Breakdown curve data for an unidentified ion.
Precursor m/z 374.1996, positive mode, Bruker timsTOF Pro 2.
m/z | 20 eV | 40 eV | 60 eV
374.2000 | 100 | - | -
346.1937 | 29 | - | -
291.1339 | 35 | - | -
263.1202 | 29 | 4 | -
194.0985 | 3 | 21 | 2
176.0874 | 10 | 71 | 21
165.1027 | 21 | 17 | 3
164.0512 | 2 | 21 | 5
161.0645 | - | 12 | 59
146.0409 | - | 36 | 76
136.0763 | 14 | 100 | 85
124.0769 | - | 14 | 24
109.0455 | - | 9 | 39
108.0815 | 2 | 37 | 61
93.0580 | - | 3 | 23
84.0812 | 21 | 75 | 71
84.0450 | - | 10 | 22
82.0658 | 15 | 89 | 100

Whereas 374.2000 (C19H25FN5O2+) is the most intense fragment under gentle conditions, 82.0658 (C5H8N+) prevails under harsh ones.
1. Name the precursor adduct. [M+H]+
2. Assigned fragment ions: 194.0985 C11H13FNO+; 176.0874 C11H11FN+; 164.0512 C9H7FNO+; 161.0645 C10H8FN+; 146.0409 C9H5FN+; 109.0455 C7H6F+; 84.0812 C5H10N+; 84.0450 C4H6NO+
3. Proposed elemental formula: C19H24FN5O2
4. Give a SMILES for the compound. Cc1c(C(=O)N2CCOC(c3ccccc3F)C2)nnn1C1CCNCC1
